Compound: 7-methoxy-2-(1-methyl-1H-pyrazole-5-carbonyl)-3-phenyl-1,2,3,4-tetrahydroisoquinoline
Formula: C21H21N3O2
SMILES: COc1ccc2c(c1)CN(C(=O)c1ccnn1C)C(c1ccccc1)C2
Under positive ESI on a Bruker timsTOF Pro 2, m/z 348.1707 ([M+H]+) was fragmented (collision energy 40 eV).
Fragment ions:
mz: 109.040; 115.055; 145.065; 192.093; 208.089; 214.098; 223.112; 348.172
Abund: 66.7; 100.0; 64.5; 20.8; 54.0; 40.0; 91.8; 21.2
label: C5H5N2O+; C9H7+; C10H9O+; C15H12+; C13H10N3+; C12H12N3O+; C16H15O+; C21H22N3O2+
